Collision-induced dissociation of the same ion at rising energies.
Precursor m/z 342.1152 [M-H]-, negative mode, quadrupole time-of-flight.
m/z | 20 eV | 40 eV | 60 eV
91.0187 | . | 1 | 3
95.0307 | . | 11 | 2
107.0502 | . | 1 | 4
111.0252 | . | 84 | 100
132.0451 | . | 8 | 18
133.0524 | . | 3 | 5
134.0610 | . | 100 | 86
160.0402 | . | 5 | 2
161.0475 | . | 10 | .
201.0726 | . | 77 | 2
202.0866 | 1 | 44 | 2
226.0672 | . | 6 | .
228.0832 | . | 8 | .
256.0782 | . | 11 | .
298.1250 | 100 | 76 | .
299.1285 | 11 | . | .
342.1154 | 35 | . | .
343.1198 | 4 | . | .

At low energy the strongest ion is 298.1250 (C18H17FNO2-), but at high energy 111.0252 (C6H4FO-) outgrows it.
Fragments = 298.1250 C18H17FNO2-, 256.0782 C15H11FNO2-, 202.0866 C12H12NO2-, 201.0726 C13H10FO-, 161.0475 C9H7NO2-, 134.0610 C8H8NO-, 132.0451 C8H6NO-, 111.0252 C6H4FO-
Formula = C19H18FNO4
Smiles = OC(=O)C1(C(=O)NCc2ccc(Oc3ccc(F)cc3)c(C)c2)CC1
Name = 1-({[4-(4-fluorophenoxy)-3-methylphenyl]methyl}carbamoyl)cyclopropane-1-carboxylic acid
